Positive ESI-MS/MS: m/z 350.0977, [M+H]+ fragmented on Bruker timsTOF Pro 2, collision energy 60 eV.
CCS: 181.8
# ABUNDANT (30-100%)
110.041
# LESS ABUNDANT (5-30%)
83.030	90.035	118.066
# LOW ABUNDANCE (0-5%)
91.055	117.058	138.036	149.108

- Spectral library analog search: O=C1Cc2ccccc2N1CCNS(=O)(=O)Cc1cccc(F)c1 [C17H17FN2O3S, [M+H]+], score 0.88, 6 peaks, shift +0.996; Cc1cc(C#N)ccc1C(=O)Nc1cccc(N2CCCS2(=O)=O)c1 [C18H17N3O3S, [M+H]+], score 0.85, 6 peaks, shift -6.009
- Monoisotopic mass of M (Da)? 349.0896
- So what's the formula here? C16H16FN3O3S
- What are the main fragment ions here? 110.041 C6H5FN+
- SMILES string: c1cc(S(=O)(=O)NC)cc2c1CCN2C(=O)Cc1ncccc1F
